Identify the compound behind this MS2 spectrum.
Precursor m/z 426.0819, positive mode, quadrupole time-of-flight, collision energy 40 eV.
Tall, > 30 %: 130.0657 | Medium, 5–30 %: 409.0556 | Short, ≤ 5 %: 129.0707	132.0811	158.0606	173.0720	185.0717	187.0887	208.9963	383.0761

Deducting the [M+H]+ adduct from the precursor gives 426.0819 - 1.0073 = 425.0746 Da.
Allowing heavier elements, C21H20BrN3O2 fits at +1.7 ppm (RDBE 13).
Fragment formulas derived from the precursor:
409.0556 C21H18BrN2O2+, loss of ammonia (H3N)
383.0761 C20H20BrN2O+, loss of isocyanic acid (CHNO)
173.0720 C10H9N2O+, loss of C11H12BrNO
130.0657 C9H8N+, loss of C12H13BrN2O2; indolylmethyl (quinolinium)
129.0707 C10H9+, loss of C11H12BrN3O2
The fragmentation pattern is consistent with C1CCN(C(=O)Cn2cc(C(N)=O)c3ccccc32)C1c1cccc(Br)c1, formula C21H20BrN3O2.
